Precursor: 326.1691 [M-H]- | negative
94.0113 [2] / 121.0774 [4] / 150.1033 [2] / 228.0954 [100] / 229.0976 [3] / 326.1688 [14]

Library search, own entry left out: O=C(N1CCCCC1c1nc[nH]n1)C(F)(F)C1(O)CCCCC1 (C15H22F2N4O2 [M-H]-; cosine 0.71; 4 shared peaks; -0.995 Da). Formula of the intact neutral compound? C16H23F2N3O2. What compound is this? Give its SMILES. O=C(N1CCC(c2ccn[nH]2)CC1)C(F)(F)C1(O)CCCCC1. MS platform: Bruker timsTOF Pro 2. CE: 20 eV. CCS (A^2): 168.2.
